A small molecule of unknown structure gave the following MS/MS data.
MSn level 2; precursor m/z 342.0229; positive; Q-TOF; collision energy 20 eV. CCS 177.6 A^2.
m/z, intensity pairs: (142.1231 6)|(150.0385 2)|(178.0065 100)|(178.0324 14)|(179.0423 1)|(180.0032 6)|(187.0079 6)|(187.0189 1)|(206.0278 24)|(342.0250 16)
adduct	[M+Na]+
neutral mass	319.0337
precursor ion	C15H13NNaO3S2+
fragments	187.0079 C10H5NOS+, 178.0324 C9H8NOS+, 178.0065 C7H7NaO2S+
formula	C15H13NO3S2
rdbe	10
groups	methoxy, benzene ring, thiophene
smiles	COc1ccccc1S(=O)Cc1ncc(-c2cccs2)o1
